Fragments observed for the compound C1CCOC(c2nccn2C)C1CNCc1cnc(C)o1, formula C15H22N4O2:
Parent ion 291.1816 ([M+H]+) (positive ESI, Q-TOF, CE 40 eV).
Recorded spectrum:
strong (>30%): 167.1185 96.0453
medium (5-30%): 179.1185 149.1085 122.0846 121.0771 111.0562
weak (<5%): 95.0615
CCS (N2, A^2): 167.4
